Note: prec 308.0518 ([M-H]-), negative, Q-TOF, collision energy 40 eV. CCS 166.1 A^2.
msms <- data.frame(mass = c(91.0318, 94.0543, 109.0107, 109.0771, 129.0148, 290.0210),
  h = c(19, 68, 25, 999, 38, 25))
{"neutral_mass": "309.0589", "formula": "C12H16BrN5", "groups": "imidazole, pyrimidine, aryl bromide", "smiles": "CC(C)c1nccn1CCNc1ncc(Br)cn1", "name": "5-bromo-N-{2-[2-(propan-2-yl)-1H-imidazol-1-yl]ethyl}pyrimidin-2-amine"}
